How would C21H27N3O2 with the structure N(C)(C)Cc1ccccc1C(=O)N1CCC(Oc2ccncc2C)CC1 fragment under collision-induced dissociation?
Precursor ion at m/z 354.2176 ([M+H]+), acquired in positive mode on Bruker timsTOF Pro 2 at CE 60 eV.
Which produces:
119.050 (100, C8H7O+), 91.055 (94, C7H7+), 162.092 (34, C10H12NO+), 146.061 (19, C9H8NO+), 118.042 (13), 200.107 (12, C13H14NO+), 118.065 (6, C8H8N+), 90.047 (6, C7H6+), 110.060 (5, C6H8NO+), 172.076 (3, C11H10NO+), 65.039 (2, C5H5+), 144.081 (2, C10H10N+), 186.091 (2, C12H12NO+)
Ion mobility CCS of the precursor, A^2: 192.4
